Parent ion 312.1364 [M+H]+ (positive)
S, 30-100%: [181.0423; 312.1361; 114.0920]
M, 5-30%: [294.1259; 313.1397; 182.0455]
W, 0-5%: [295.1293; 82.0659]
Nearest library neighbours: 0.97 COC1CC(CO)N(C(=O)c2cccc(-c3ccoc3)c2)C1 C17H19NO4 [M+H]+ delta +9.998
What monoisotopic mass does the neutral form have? 311.1288
Which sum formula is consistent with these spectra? C16H22ClNO3
Proposed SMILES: COC1CC(CO)N(C(=O)c2ccc(C(C)C)c(Cl)c2)C1
Name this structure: [(2S,4S)-1-[3-chloro-4-(propan-2-yl)benzoyl]-4-methoxypyrrolidin-2-yl]methanol
Instrument: Bruker timsTOF Pro 2
Which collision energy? 20 eV
CCS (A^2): 176.7
